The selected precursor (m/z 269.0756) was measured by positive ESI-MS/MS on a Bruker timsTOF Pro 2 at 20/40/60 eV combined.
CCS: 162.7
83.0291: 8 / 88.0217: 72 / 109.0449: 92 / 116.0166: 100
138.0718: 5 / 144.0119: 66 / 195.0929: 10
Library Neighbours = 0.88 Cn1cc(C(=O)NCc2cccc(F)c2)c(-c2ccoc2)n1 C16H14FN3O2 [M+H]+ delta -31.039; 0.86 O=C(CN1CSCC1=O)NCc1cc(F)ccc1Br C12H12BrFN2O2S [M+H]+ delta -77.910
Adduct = [M+H]+
Candidate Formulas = C12H13FN2O2S (+0.5 ppm), C14H17ClOS (-2.0 ppm), C13H14FO3P (+7.0 ppm), C12H16N2OS2 (-7.8 ppm), C12H10F2N2O3 (+8.9 ppm); 30 CHNOPSFCl formulas within 10 ppm
Formula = C12H13FN2O2S
Precursor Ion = C12H14FN2O2S+
Diagnostic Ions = 109.0449 = fluorobenzyl
Groups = amide; lactam; thioether; benzene ring; aryl fluoride
Smiles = O=C(CN1CSCC1=O)NCc1cccc(F)c1
